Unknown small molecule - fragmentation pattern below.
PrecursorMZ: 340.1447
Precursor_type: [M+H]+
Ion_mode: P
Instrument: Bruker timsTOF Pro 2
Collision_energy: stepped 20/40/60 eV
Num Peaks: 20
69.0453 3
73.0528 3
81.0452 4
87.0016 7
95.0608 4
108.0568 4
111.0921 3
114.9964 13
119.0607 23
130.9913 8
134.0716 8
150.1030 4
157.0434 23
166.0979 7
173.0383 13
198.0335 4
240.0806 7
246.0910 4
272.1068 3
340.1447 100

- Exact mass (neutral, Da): 339.1365
- Precursor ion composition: C14H22N5O3S+
- Major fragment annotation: 240.0806 C10H14N3O2S+; 166.0979 C8H12N3O+; 157.0434 C6H9N2OS+; 134.0716 C7H8N3+; 130.9913 C3H3N2O2S+; 119.0607 C7H7N2+; 114.9964 C3H3N2OS+; 87.0016 C2H3N2S+
- Annotate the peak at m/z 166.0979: C8H12N3O+
- Identify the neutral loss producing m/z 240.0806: C4H8N2O
- Suggest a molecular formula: C14H21N5O3S
- Calculate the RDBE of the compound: 7
- Please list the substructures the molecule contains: methoxy; sulfonamide; pyrrolidine; imidazole
- What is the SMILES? C(C)(C)n1cnc(S(=O)(=O)N2CC(OC)CC2c2ncc[nH]2)c1
- Any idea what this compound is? 4-{[(4R)-2-(1H-imidazol-2-yl)-4-methoxypyrrolidin-1-yl]sulfonyl}-1-(propan-2-yl)-1H-imidazole
